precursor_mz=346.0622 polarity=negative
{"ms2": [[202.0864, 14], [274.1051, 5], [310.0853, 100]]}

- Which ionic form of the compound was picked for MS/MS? [M+Cl]-
- Write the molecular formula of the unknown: C15H18ClNO4
- Product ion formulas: 310.0853 C15H17ClNO4-, 274.1051 C15H16NO4-, 202.0864 C12H12NO2-
- Putative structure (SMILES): CC(NC(=O)C1(c2ccccc2Cl)CCOCC1)C(=O)O
- Name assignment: (2R)-2-{[4-(2-chlorophenyl)oxan-4-yl]formamido}propanoic acid
- Instrument: Bruker timsTOF Pro 2
- Energy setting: 20 eV
- Collision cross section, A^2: 171.3
